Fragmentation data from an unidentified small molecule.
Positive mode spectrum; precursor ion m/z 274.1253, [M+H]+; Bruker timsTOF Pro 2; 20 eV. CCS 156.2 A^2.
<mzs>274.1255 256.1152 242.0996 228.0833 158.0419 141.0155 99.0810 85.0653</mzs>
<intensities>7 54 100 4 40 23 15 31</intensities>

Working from [M+H]+: M = 274.1253 - 1.0073 = 273.1180 Da.
10 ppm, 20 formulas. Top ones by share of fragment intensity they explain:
C6H17F2N7OS -1.1 ppm, 76%
C13H17F2NO3 +1.4 ppm, 100%
C8H15N7O4 -1.9 ppm, 99%
C16H16FNO2 +5.6 ppm, 76%
Peak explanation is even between C13H17F2NO3 and C8H15N7O4. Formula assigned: C13H17F2NO3 (+1.4 ppm, RDBE 5).
Fragment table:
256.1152 C13H16F2NO2+, loss of water (H2O)
242.0996 C12H14F2NO2+, loss of methanol (CH4O)
228.0833 C11H12F2NO2+, loss of C2H6O
158.0419 C7H6F2NO+, loss of C6H12O2
141.0155 C7H3F2O+, loss of C6H15NO2
99.0810 C6H11O+, loss of C7H7F2NO2
85.0653 C5H9O+, loss of C8H9F2NO2
Putative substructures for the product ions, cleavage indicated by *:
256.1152 *CCC(C)(COC)NC(=O)c1ccc(F)c(F)c1
158.0419 *NC(=O)c1ccc(F)c(F)c1
141.0155 *C(=O)c1ccc(F)c(F)c1
99.0810 *CCC(*)(C)COC
Spectrum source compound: COCC(C)(CCO)NC(=O)c1ccc(F)c(F)c1, C13H17F2NO3.
A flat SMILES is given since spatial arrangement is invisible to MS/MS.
